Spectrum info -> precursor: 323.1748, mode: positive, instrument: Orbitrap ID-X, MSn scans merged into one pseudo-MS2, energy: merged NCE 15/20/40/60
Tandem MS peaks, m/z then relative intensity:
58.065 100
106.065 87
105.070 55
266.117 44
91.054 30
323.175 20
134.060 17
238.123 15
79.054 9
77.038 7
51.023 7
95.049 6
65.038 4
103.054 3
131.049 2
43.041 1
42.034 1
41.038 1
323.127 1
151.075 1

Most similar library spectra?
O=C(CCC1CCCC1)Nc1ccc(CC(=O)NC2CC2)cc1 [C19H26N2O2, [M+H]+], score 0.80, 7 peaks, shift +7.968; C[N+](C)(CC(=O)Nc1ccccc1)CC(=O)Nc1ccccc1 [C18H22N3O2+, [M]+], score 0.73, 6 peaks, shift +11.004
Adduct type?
[M+H]+
Formula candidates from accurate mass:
C12H26N4O4S (+0.1 ppm), C20H22N2O2 (-1.9 ppm), C13H22N8S (-4.0 ppm), C13H27FN4S2 (+4.4 ppm), C14H27ClN2O4 (+4.9 ppm); 15 CHNOPSFCl formulas within 5 ppm
Best-fit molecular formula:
C20H22N2O2
Assign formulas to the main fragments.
266.117 C17H16NO2+, 238.123 C16H16NO+, 134.060 C8H8NO+, 106.065 C7H8N+, 105.070 C8H9+, 91.054 C7H7+, 79.054 C6H7+, 58.065 C3H8N+
Sum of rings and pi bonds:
11
Substructures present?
amide, benzene ring
Tentative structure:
O=C(CCc1ccccc1)Nc1ccc(CC(=O)NC2CC2)cc1
